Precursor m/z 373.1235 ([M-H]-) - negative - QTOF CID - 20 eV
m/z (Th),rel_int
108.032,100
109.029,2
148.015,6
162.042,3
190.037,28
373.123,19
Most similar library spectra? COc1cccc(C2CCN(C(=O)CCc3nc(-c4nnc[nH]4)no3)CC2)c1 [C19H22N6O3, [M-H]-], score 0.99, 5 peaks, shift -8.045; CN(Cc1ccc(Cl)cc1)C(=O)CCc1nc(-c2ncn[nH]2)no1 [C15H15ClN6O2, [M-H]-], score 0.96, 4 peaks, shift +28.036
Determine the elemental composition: C17H16F2N6O2
Please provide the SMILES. O=C(CCc1nc(-c2nnc[nH]2)no1)N1CCC(c2c(F)cccc2F)C1
